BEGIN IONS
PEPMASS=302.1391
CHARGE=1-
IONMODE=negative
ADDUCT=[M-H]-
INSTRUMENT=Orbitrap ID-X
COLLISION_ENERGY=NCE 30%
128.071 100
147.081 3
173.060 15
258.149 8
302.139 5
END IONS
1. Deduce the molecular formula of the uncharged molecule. C17H21NO4
2. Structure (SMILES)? O=C(O)C1CCCN(C(=O)C2CCCc3c(O)cccc32)C1
